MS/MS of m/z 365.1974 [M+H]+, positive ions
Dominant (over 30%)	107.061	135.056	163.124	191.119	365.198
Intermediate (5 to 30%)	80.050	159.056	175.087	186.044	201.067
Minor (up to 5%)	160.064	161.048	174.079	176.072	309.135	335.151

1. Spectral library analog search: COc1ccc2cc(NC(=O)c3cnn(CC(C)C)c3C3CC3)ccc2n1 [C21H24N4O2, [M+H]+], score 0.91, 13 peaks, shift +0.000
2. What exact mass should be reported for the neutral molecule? 364.1899
3. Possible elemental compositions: C21H24N4O2 (+0.5 ppm), C13H25F5N4O2 (+1.0 ppm), C10H26F2N6O6 (+5.3 ppm), C19H23F3N4 (+7.3 ppm), C11H27F3N6O2S (+9.0 ppm); 48 CHNOPSFCl formulas within 10 ppm
4. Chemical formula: C21H24N4O2
5. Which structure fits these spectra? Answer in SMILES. COc1ccc(NC(=O)c2cnn(CC(C)C)c2C2CC2)c2cccnc12
6. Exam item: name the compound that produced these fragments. 5-cyclopropyl-N-(8-methoxyquinolin-5-yl)-1-(2-methylpropyl)-1H-pyrazole-4-carboxamide
7. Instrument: Bruker timsTOF Pro 2
8. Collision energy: 40 eV
9. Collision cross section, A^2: 196.6
